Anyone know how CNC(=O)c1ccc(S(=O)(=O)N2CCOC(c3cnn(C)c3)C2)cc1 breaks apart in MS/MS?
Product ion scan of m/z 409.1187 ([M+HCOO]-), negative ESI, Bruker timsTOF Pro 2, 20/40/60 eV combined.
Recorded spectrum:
s, 30-100%: m/z 363.115 [C16H19N4O4S-]
m, 5-30%: m/z 123.056 [C6H7N2O-] / 141.002 [C6H5O2S-] / 230.061 / 262.066 [C12H12N3O2S-]
w, 0-5%: m/z 182.027 [C8H8NO2S-]
CCS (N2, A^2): 191.0
